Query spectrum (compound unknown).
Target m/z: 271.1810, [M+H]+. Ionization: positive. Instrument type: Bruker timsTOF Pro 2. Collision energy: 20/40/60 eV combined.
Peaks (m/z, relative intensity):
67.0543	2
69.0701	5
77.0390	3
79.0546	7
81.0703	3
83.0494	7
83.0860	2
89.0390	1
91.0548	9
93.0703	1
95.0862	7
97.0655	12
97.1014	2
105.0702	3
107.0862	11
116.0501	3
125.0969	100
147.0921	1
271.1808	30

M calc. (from [M+H]+): 271.1810 - 1.0073 = 270.1737 Da
Formula: C17H22N2O, +1.9 ppm, RDBE 8 (one of 10 candidates at 10 ppm).
Fragment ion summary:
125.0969 C8H13O+, loss of C9H10N2
107.0862 C8H11+, loss of C9H12N2O
97.0655 C6H9O+, loss of C11H14N2
95.0862 C7H11+, loss of C10H12N2O
91.0548 C7H7+, loss of C10H16N2O; benzyl/tropylium
83.0494 C5H7O+, loss of C12H16N2
81.0703 C6H9+, loss of C11H14N2O
79.0546 C6H7+, loss of C11H16N2O
69.0701 C5H9+, loss of C12H14N2O
The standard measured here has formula C17H22N2O and structure CN(Cc1ccc(C#N)cc1)C1C2CCOC2C1(C)C.
